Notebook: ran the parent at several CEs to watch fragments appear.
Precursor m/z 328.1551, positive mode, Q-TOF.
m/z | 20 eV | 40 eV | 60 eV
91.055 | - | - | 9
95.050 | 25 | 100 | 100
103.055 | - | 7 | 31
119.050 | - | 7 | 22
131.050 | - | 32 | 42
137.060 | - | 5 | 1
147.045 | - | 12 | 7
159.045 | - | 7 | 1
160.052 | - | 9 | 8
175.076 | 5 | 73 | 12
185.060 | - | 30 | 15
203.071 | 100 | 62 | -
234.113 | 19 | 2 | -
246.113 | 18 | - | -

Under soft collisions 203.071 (C12H11O3+) leads; under hard collisions 95.050 (C6H7O+) leads.
PRECURSOR_TYPE:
[M+H]+
Give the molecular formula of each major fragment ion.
246.113 C14H16NO3+, 234.113 C13H16NO3+, 203.071 C12H11O3+, 185.060 C12H9O2+, 175.076 C11H11O2+, 147.045 C9H7O2+, 131.050 C9H7O+, 119.050 C8H7O+
MolecularFormula:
C19H21NO4
Top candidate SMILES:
Cc1ccc(CN(C)C(=O)C2CC2c2ccc3c(c2)OCCO3)o1
